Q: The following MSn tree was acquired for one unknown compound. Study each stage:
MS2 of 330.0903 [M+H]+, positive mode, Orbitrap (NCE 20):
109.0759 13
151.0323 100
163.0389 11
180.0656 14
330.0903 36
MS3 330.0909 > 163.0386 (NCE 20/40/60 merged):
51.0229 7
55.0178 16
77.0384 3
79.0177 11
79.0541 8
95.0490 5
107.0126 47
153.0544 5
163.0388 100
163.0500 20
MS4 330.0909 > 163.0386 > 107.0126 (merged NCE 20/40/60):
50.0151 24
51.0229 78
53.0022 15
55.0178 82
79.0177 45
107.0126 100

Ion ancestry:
C16H16N3O3S+ -(C7H9N3S)-> C9H7O3+ -(C3H4O)-> C6H3O2+
1. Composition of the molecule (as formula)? C16H15N3O3S
2. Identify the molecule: N-(2,3-dihydro-1,4-benzodioxin-6-ylcarbonyl)-N'-(3-pyridinylmethyl)thiourea
3. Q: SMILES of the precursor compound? O=C(NC(=S)NCc1cccnc1)c1ccc2c(c1)OCCO2
